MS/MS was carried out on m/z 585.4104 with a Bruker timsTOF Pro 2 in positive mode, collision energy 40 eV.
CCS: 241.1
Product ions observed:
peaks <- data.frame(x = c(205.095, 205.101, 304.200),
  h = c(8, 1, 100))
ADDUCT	[2M+Na]+
NEUTRAL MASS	281.2103
FORMULA	C15H27N3O2
RDBE	4
GROUPS	lactam, urea
SMILES	C=C(C)CN(CC)C(=O)NC1CC(=O)N(C(C)(C)C)C1
